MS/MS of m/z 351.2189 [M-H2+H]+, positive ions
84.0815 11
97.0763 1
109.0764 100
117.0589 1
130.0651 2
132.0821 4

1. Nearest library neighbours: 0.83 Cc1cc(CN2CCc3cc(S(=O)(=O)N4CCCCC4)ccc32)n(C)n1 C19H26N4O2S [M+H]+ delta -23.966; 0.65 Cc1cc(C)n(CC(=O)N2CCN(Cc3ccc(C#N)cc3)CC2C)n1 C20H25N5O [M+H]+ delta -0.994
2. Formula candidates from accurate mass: C18H37FOS2 (+0.8 ppm), C13H30ClFN8 (+1.9 ppm), C21H28N4O (+2.7 ppm), C16H28F4N4 (+6.4 ppm); 25 CHNOPSFCl formulas within 10 ppm
3. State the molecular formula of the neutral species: C21H28N4O
4. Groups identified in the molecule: amide; aniline nitrogen; benzene ring; pyrrolidine; pyrazole
5. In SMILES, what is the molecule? Cc1c(CCC(=O)N2CCCC2CN2CCc3ccccc32)cnn1C
6. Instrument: Bruker timsTOF Pro 2
7. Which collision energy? 60 eV
8. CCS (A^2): 176.2
